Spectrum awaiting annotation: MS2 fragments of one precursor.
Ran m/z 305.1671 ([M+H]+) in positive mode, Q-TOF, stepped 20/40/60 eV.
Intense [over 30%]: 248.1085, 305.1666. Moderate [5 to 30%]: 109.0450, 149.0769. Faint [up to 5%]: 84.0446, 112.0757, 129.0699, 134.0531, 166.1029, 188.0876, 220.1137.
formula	C17H21FN2O2
smiles	CCN1CC(C(=O)N2CCCC2c2cccc(F)c2)CC1=O
